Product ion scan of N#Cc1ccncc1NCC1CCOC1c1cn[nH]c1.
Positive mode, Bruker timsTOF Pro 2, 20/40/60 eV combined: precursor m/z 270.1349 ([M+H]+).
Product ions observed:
30-100%: 132.056 [C7H6N3+], 139.087 [C7H11N2O+] | 5-30%: 78.034 [C5H4N+], 105.045 [C6H5N2+], 121.077 [C7H9N2+], 134.072 [C7H8N3+], 137.072 [C7H9N2O+], 270.136 [C14H16N5O+] | 0-5%: 81.045 [C4H5N2+], 92.037 [C5H4N2+], 94.066, 104.037 [C6H4N2+], 107.061 [C6H7N2+]
CCS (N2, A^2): 165.6
